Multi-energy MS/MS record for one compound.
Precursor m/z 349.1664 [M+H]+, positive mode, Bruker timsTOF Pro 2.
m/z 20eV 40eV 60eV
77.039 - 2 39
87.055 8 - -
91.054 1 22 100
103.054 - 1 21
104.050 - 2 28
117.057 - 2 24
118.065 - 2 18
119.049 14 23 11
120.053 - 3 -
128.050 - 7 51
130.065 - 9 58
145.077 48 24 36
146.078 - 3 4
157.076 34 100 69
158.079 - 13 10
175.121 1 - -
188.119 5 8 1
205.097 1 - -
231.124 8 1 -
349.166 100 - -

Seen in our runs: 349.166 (C20H21N4O2+) tops the low-energy scan, 91.054 (C7H7+) tops the high-energy scan.
fragments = 157.076 C10H9N2+; 145.077 C9H9N2+; 130.065 C9H8N+; 128.050 C9H6N+; 119.049 C8H7O+; 118.065 C8H8N+; 117.057 C8H7N+; 104.050 C7H6N+
formula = C20H20N4O2
smiles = CN(Cc1cnn(-c2ccccc2)c1)C(=O)NC1COc2ccccc21
name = 1-(2,3-dihydro-1-benzofuran-3-yl)-3-methyl-3-[(1-phenyl-1H-pyrazol-4-yl)methyl]urea
